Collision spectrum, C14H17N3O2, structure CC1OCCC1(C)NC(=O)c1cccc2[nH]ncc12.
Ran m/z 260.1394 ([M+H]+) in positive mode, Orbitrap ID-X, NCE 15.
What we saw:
99.0804, 8
145.0397, 13
162.0663, 4
260.1394, 100
